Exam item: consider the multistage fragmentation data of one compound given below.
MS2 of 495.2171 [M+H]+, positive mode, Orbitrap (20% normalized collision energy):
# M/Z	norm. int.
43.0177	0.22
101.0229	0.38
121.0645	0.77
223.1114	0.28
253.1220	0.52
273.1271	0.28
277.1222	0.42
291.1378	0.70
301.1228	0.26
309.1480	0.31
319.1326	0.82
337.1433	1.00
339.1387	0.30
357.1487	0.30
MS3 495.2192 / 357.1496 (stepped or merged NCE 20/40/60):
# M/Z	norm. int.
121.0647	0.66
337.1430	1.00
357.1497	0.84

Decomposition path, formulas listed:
C26H33F2O7+, minus C5H11FO3 gives C21H22FO4+
Formula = C26H32F2O7
Smiles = CC(=O)OCC(=O)C12OC(C)(C)OC1CC1C3CC(F)C4=CC(=O)C=CC4(C)C3(F)C(O)CC12C
Name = fluocinonide
